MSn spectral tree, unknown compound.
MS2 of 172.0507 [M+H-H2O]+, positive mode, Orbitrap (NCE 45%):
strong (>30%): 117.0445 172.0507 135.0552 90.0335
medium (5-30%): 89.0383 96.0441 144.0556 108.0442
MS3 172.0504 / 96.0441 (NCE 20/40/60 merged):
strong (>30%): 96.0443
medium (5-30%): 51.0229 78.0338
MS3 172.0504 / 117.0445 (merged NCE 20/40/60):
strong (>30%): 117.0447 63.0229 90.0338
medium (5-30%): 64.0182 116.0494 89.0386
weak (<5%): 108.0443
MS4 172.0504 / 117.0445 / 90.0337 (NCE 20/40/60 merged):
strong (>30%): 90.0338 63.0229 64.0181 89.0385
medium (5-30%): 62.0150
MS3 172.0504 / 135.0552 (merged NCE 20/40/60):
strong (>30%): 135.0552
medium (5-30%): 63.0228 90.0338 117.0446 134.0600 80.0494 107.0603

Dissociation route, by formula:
C9H6N3O+, minus C4N2 gives C5H6NO+
C9H6N3O+, minus C2HNO gives C7H5N2+, minus CHN gives C6H4N+
Question: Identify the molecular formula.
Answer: C9H7N3O2
Question: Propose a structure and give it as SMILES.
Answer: O=C(O)c1cccnc1-n1cccn1
